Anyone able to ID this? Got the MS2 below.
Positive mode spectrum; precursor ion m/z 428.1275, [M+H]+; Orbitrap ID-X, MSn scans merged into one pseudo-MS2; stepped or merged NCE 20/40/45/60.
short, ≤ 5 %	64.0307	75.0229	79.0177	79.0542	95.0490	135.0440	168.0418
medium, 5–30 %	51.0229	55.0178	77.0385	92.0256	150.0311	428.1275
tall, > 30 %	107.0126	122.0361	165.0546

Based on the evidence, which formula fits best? C21H21N3O5S. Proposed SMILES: CCS(=O)(=O)c1ccc(-c2ccc(NC(=O)c3c(OC)cccc3OC)cc2)nn1.
